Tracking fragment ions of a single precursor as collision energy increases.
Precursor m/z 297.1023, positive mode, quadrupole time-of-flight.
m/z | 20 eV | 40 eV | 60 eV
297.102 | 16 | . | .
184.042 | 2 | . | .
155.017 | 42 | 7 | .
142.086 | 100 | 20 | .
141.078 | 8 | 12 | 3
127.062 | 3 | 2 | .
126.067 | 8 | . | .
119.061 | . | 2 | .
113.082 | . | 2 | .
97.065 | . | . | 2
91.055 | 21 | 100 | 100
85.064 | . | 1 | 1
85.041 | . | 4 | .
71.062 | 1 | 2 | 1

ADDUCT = [M+H]+
FORMULA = C12H16N4O3S
SMILES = Cc1ccc(S(=O)(=O)NCc2nc(N(C)C)no2)cc1
